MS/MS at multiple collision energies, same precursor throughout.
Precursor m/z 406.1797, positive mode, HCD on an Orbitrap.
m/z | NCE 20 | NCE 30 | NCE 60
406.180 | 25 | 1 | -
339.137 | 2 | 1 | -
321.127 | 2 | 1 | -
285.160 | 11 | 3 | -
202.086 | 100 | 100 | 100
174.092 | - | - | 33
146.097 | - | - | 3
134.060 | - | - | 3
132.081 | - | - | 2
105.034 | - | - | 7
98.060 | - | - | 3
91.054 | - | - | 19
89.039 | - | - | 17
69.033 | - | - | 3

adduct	[M+H]+
formula	C20H27N3O4S
smiles	c1(CN2CCCC2=O)ccc(C(=O)N2CCCC(N3CCCS3(=O)=O)C2)cc1
